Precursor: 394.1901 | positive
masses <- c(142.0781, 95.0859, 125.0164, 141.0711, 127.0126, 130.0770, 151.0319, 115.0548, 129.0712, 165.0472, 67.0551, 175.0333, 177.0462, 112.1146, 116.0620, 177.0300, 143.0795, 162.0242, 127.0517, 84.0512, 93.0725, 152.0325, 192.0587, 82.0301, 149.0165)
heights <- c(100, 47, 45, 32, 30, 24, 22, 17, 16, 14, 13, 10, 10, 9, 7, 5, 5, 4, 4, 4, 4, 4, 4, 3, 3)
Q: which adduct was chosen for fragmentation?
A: [M+H]+
Q: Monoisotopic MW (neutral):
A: 393.1819
Q: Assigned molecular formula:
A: C20H28ClN3O3
Q: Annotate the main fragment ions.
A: 142.0781 C11H10+; 125.0164 C7H6Cl+; 95.0859 C7H11+
Q: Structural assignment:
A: NCCC1CCC(NC(=O)C(=O)N2CC(CO)C(c3ccc(Cl)cc3)C2)C1
Q: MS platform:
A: Bruker timsTOF Pro 2
Q: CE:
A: 60 eV
Q: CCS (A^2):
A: 201.5
